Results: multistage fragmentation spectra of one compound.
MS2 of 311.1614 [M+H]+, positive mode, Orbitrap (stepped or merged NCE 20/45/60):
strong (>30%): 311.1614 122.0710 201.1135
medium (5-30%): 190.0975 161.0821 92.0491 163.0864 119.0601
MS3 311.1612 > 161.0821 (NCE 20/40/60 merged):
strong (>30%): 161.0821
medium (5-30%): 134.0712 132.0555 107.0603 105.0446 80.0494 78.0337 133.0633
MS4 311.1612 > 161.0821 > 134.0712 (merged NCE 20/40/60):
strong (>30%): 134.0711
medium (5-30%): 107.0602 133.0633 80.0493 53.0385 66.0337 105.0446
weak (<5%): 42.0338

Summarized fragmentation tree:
C16H19N6O+ -(C8H10N2O)-> C8H9N4+ -(CHN)-> C7H8N3+
Question: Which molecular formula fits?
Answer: C16H18N6O
Question: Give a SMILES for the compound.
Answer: O=C(c1cc2c(nn1)CCC2)N1CCN(c2ncccn2)CC1
